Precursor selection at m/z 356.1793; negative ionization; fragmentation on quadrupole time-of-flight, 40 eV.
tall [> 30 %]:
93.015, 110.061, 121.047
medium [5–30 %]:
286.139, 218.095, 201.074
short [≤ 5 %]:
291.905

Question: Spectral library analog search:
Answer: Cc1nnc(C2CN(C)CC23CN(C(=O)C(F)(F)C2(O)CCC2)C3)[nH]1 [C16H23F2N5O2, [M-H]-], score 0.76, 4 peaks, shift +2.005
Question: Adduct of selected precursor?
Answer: [M-H]-
Question: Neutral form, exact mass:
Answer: 357.1864
Question: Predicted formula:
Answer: C17H25F2N3O3
Question: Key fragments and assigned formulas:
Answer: 286.139 C13H18F2N3O2-; 201.074 C10H11F2O2-; 121.047 C5H7F2O-; 110.061 C6H8NO-; 93.015 C6H2F-
Question: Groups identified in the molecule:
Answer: amide; alcohol; imidazole
Question: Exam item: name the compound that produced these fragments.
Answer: N-[(1-ethyl-1H-imidazol-2-yl)(oxan-4-yl)methyl]-2,2-difluoro-2-(1-hydroxycyclobutyl)acetamide
Question: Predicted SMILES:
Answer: CCn1ccnc1C(NC(=O)C(F)(F)C1(O)CCC1)C1CCOCC1
